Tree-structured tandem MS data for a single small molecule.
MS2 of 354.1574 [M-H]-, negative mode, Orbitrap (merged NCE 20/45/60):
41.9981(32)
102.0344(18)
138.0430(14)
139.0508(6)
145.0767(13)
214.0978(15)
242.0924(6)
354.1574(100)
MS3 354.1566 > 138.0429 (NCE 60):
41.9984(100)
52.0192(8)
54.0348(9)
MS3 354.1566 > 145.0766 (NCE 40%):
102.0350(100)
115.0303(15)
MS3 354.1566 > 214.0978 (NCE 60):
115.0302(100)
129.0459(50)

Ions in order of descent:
C18H20N5O3- -(C9H11N3O3)-> C9H9N2-
C18H20N5O3- -(C6H8N2O2)-> C12H12N3O-
- Anyone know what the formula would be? C18H21N5O3
- Inferred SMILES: CN1C(=O)NC2(CCN(C(=O)c3cc(C#N)cc(N(C)C)c3)CC2)C1=O
